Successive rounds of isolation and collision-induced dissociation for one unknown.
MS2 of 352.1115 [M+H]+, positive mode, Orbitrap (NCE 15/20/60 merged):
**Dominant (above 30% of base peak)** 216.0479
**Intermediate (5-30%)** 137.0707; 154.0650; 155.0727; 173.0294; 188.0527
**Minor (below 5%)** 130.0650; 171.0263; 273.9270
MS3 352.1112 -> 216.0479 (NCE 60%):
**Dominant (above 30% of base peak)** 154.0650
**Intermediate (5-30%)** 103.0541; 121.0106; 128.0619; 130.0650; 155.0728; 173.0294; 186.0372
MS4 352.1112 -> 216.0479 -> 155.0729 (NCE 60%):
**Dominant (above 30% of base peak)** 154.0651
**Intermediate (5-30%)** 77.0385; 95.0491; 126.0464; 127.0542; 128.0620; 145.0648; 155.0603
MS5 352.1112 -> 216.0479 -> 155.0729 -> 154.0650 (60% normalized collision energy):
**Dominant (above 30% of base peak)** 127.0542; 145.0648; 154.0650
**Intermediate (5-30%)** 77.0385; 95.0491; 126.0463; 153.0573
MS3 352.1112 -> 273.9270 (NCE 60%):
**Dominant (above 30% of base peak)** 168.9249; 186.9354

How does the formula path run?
C19H18N3O2S+ -(C7H8N2O)-> C12H10NOS+
Q: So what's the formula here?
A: C19H17N3O2S
Q: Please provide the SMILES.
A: NC(=O)c1cccc(NC(=O)c2c(-n3cccc3)sc3c2CCC3)c1
